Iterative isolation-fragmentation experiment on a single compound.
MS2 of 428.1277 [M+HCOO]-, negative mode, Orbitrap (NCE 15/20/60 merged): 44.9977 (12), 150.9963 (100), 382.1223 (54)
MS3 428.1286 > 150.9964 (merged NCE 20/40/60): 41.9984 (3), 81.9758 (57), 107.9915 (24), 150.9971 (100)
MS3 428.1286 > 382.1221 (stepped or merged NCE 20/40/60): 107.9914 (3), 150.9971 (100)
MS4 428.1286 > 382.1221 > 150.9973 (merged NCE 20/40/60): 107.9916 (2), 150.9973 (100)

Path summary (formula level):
C21H22N3O5S- -(C15H19NO4)-> C6H3N2OS-
C21H22N3O5S- -(CH2O2)-> C20H20N3O3S- -(C14H17NO2)-> C6H3N2OS-
Q: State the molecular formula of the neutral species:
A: C20H21N3O3S
Q: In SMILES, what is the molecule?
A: O=C(NCCn1cnc2ccsc2c1=O)C1(c2ccccc2)CCOCC1
